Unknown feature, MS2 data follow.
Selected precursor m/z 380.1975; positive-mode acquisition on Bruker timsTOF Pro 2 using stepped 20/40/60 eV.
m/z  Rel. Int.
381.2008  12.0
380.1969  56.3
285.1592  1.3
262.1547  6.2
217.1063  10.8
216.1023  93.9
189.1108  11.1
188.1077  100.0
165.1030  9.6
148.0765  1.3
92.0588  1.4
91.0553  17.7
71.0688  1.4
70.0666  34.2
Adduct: [M+H]+. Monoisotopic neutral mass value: 379.1896. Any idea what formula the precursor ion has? C22H26N3O3+. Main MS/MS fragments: 216.1023 C13H14NO2+, 188.1077 C12H14NO+, 70.0666 C4H8N+. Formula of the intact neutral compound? C22H25N3O3. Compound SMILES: O=C(C1CCCN1C(=O)Cc1ccccc1)N1CCC(Oc2ccccn2)C1.
